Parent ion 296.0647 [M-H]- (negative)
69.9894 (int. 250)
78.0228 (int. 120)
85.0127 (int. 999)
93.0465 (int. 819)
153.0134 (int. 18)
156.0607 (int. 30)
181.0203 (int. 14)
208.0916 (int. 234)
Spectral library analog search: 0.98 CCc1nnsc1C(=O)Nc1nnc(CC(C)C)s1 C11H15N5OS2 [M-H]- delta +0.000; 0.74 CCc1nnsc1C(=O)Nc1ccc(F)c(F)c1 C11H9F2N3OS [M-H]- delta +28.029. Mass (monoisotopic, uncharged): 297.0718. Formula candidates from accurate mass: C11H15N5OS2 (+0.6 ppm), C8H16N3O7P (-2.1 ppm), C9H16ClN3O6 (-2.6 ppm), C6H15F3N3O5P (+6.2 ppm), C11H15F3NO3P (-7.4 ppm); 43 CHNOPSFCl formulas within 10 ppm. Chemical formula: C11H15N5OS2. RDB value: 7. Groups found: amide. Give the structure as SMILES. CCc1nnsc1C(=O)Nc1nnc(C(C)(C)C)s1. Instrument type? Bruker timsTOF Pro 2. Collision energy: 40 eV. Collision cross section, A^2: 172.2.
